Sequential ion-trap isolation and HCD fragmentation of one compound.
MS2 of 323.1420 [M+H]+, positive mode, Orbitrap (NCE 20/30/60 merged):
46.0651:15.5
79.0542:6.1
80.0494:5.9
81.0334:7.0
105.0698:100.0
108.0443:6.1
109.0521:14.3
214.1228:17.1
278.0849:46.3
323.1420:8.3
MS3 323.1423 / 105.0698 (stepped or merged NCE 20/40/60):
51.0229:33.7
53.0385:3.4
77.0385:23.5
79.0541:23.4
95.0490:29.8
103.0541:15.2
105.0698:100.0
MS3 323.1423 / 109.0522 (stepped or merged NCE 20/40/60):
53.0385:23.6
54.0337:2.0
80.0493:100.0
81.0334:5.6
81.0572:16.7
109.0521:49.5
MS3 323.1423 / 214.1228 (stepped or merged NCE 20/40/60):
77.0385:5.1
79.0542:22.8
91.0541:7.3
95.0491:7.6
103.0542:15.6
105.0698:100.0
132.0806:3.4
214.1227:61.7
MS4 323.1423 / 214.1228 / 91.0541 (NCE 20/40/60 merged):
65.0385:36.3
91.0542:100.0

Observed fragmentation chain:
C16H23N2O3S+, minus C8H14N2O3S gives C8H9+
C16H23N2O3S+, minus C10H16NO2S gives C6H7NO+
So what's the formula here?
C16H22N2O3S
Structural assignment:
c1coc(C(CNS(=O)(=O)CCc2ccccc2)N(C)C)c1
